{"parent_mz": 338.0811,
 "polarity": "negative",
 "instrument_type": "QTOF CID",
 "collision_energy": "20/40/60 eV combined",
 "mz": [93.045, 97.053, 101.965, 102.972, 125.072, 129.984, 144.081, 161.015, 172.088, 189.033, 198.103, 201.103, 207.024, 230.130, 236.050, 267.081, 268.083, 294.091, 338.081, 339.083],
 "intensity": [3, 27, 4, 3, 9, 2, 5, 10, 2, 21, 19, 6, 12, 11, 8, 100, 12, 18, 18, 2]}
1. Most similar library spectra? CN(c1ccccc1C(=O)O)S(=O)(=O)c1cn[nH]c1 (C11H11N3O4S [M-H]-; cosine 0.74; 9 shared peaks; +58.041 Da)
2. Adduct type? [M-H]-
3. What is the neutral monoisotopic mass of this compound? 339.0889
4. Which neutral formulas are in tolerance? C14H17N3O5S (-1.5 ppm), C9H16Cl2FN9 (-1.8 ppm), C9H17F4N3O4S (+2.3 ppm), C22H13NO3 (-3.4 ppm), C9H20F3N3O3S2 (-4.3 ppm); 82 CHNOPSFCl formulas within 10 ppm
5. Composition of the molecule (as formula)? C14H17N3O5S
6. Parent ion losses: CO2 (carbon dioxide) to 294.091
7. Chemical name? 2-[N-methyl-1-(2-methoxyethyl)-1H-pyrazole-4-sulfonamido]benzoic acid
8. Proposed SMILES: COCCn1cc(S(=O)(=O)N(C)c2ccccc2C(=O)O)cn1
